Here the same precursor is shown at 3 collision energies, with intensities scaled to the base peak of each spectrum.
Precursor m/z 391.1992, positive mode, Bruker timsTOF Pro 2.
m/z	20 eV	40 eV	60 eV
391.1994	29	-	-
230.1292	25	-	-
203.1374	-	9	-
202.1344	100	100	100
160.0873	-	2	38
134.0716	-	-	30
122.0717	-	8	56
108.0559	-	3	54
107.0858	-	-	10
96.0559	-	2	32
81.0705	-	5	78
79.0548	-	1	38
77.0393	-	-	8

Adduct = [M+H]+
Formula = C20H22N8O
Smiles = O=C(Nc1cnn(-c2ncccn2)c1)C1CC2CCCCC2N1c1ncccn1
